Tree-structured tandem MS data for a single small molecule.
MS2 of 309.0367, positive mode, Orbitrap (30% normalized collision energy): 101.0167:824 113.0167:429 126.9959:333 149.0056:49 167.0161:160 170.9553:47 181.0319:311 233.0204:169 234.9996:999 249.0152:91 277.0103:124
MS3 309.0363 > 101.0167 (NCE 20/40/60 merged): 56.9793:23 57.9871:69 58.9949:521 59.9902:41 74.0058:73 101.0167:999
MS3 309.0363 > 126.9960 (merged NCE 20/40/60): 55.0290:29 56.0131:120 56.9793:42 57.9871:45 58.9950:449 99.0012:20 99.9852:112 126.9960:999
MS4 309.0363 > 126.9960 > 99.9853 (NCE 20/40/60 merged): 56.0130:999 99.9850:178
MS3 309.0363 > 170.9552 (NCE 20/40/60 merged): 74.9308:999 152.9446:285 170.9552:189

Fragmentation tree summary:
C13H13N2O3S2+ -(C10H8O3S)-> C3H5N2S+
C13H13N2O3S2+ -(C9H10O2S)-> C4H3N2OS+ -(CHN)-> C3H2NOS+
1. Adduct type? [M+H]+
2. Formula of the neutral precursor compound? C13H12N2O3S2
3. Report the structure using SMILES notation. c1ccc(C(=O)OC)c(SCC(=O)Nc2nccs2)c1
